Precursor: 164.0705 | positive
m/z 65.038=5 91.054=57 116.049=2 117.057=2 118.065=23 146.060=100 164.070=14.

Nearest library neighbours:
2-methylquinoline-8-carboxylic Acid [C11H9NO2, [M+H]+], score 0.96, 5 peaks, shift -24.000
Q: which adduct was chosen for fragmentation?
[M+H]+
Neutral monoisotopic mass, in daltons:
163.0633
Q: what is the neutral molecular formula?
C9H9NO2
Resolved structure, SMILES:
c12c(cccc1C(=O)O)CCN2
Instrument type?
Orbitrap ID-X
Which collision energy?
merged NCE 15/20/60
